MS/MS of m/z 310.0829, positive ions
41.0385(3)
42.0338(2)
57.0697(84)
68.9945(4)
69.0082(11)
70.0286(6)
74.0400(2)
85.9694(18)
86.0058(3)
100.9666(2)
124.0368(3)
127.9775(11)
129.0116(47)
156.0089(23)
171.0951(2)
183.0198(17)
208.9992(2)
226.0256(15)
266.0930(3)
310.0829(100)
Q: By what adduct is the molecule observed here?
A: [M+H]+
Q: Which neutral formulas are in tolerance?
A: C16H17ClFNS (+0.6 ppm), C11H14F3N3O2S (-0.8 ppm), C9H16F4NO4P (+1.0 ppm), C9H8F5N7 (-1.7 ppm), C13H18ClF2NOS (-3.1 ppm); 26 CHNOPSFCl formulas within 5 ppm
Q: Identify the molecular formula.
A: C11H14F3N3O2S
Q: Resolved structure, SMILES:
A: CC(C)(C)C(=O)NC1(C(F)(F)F)N=C2SCCN2C1=O
Q: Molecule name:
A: 2,2-dimethyl-N-[5-oxo-6-(trifluoromethyl)-2,3,5,6-tetrahydroimidazo[2,1-b][1,3]thiazol-6-yl]propanamide
Q: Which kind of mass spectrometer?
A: Orbitrap ID-X, MSn scans merged into one pseudo-MS2
Q: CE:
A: stepped or merged NCE 20/30/40/60
